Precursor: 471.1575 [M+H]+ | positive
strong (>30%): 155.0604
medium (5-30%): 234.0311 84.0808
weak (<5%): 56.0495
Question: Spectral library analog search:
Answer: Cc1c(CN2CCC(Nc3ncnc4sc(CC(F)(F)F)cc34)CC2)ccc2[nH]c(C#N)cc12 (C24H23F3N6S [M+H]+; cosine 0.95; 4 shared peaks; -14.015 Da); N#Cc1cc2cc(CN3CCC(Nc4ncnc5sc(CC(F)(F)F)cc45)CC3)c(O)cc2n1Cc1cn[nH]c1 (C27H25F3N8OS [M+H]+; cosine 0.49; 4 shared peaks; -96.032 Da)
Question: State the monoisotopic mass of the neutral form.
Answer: 470.1501
Question: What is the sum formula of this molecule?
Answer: C23H21F3N6S
Question: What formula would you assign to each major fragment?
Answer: 234.0311 C8H7F3N3S+; 155.0604 C10H7N2+; 84.0808 C5H10N+
Question: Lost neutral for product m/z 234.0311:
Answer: C15H15N3
Question: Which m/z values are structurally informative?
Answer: 84.0808 = tetrahydropyridinium (piperidine type)
Question: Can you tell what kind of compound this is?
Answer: Organoheterocyclic compounds / Thienopyrimidines
Question: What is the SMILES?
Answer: N#Cc1cc2cc(CN3CCC(Nc4ncnc5sc(CC(F)(F)F)cc45)CC3)ccc2[nH]1
Question: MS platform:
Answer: Orbitrap ID-X
Question: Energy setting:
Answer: NCE 60%
